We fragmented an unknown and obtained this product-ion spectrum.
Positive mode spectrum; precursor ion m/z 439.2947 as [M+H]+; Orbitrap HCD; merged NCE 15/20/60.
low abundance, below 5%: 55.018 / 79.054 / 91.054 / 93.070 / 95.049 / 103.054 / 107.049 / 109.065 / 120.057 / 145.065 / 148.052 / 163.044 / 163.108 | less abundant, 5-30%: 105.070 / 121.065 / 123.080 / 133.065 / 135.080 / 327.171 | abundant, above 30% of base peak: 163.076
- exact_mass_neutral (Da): 438.2882
- Give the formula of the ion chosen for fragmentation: C27H39N2O3+
- Interpreted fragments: 163.076 C10H11O2+, 133.065 C9H9O+, 121.065 C8H9O+
- Interpret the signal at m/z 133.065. C9H9O+
- How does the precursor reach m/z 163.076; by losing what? C17H28N2O
- List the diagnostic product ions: 91.054 = benzyl/tropylium
- Which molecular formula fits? C27H38N2O3
- IHD? 10
- Based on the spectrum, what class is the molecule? Benzoic acids and derivatives
- Which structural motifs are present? amide; methoxy; benzene ring
- Identify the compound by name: Veledimex
- Structure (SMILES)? CCCC(N(NC(=O)c1cccc(OC)c1CC)C(=O)c1cc(C)cc(C)c1)C(C)(C)C
